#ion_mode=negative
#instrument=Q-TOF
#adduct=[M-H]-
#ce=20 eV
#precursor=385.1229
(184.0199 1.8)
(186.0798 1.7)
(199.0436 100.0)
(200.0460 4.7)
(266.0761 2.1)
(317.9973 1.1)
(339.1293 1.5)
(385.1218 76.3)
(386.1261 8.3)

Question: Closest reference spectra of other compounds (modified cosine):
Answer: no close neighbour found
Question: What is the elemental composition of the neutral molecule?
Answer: C20H22N2O4S
Question: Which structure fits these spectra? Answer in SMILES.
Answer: c1(C)cc(S(=O)(=O)Nc2ccc3[nH]c(CC)cc(=O)c3c2)cc(C)c1OC
